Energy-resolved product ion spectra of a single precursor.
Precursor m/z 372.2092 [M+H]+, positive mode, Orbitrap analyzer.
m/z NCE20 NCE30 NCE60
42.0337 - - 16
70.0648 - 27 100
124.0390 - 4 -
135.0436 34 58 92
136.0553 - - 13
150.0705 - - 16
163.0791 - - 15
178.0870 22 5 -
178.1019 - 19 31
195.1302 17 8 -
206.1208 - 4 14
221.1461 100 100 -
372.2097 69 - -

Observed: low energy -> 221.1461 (C13H18FN2+) base peak; high energy -> 70.0648 (C4H8N+) base peak.
1. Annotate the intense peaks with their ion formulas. 221.1461 C13H18FN2+; 206.1208 C12H15FN2+; 195.1302 C11H16FN2+; 178.1019 C11H13FN+; 178.0870 C10H12NO2+; 163.0791 C10H10FN+; 150.0705 C9H9FN+; 136.0553 C8H7FN+
2. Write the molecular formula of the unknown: C21H26FN3O2
3. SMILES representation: COc1ccccc1C(=O)NC(C)c1cc(F)ccc1N1CCN(C)CC1
4. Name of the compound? N-{1-[5-fluoro-2-(4-methylpiperazin-1-yl)phenyl]ethyl}-2-methoxybenzamide
